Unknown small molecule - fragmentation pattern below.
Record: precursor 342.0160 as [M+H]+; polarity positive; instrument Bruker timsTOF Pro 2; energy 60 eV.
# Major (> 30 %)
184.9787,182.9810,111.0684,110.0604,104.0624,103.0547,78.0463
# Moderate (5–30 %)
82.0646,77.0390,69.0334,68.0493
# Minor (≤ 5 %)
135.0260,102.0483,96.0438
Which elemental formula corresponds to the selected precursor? C14H17BrNO2S+. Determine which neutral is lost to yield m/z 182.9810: C6H9NO2S. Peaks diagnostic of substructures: 77.0390 = phenyl. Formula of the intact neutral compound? C14H16BrNO2S. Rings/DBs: 7. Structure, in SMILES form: Cc1cc(Br)ccc1CS(=O)Cc1nc(C)c(C)o1.
